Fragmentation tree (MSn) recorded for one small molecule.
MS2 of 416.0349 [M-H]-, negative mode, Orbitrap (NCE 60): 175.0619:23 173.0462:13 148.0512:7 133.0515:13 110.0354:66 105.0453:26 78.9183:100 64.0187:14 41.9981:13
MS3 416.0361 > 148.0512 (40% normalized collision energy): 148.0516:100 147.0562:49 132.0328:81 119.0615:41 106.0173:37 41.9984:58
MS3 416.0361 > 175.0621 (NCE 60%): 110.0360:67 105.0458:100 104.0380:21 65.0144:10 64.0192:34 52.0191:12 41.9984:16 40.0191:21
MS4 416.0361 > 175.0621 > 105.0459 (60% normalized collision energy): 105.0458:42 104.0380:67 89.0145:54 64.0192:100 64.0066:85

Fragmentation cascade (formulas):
C17H15BrN5O3- -(C10H9BrN2O2)-> C7H6N3O-
C17H15BrN5O3- -(C9H8BrNO2)-> C8H7N4O-
1. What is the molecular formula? C17H16BrN5O3
2. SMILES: Cc1c(C(=O)NCC(O)c2cccc(Br)c2)cnn1-c1ccc(=O)[nH]n1
